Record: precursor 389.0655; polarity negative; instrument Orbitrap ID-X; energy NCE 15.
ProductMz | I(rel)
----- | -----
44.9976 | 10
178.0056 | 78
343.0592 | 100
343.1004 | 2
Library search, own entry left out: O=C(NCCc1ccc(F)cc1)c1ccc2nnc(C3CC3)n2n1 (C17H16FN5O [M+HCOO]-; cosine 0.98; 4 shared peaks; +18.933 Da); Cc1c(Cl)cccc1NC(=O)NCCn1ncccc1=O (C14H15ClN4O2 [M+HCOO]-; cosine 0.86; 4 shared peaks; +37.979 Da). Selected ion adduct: [M+HCOO]-. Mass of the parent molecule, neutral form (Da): 344.0676. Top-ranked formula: C16H13ClN4O3. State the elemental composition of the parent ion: C17H14ClN4O5-. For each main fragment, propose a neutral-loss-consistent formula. 343.0592 C16H12ClN4O3-. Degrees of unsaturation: 12. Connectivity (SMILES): Cn1nc(C(=O)NCc2cc(-c3ccc(Cl)cc3)on2)ccc1=O.
